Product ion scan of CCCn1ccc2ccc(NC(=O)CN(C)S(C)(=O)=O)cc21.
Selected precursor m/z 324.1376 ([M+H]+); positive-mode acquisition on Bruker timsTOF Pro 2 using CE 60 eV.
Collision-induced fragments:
78.985	7	CH3O2S+
117.058	7	C8H7N+
118.066	7	C8H8N+
122.028	7	C3H8NO2S+
128.050	16	C9H6N+
130.065	12	C9H8N+
131.062	11
132.069	15	C8H8N2+
143.061	5	C9H7N2+
144.068	7
145.077	100	C9H9N2+
173.072	15	C10H9N2O+
174.116	8	C11H14N2+
Collision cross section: 178.2
